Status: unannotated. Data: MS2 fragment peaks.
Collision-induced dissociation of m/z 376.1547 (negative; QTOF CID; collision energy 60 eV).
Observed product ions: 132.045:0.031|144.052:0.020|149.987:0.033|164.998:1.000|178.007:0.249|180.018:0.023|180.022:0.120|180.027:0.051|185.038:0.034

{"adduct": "[M-H]-", "formula": "C18H24ClN5O2", "smiles": "CCN1CCC(NC(=O)Cn2cc(-c3ccc(Cl)c(OC)c3)nn2)CC1"}
